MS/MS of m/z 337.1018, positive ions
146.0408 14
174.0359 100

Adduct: [M+H]+
Candidate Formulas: C16H17FN2O3S (+0.4 ppm), C12H16N8S2 (+1.8 ppm), C17H10F2N6 (+3.0 ppm); 90 CHNOPSFCl formulas within 10 ppm
Formula: C16H17FN2O3S
Fragments: 174.0359 C10H5FNO+, 146.0408 C9H5FN+
Groups: amide; sulfone; benzene ring; pyridine; aryl fluoride
Smiles: CC1CCN(C(=O)c2cc(F)cc3cccnc23)CCS1(=O)=O
Name: 4-(6-fluoroquinoline-8-carbonyl)-7-methyl-1lambda6,4-thiazepane-1,1-dione
Instrument: Bruker timsTOF Pro 2
Collision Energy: 40 eV
Ccs: 169.6
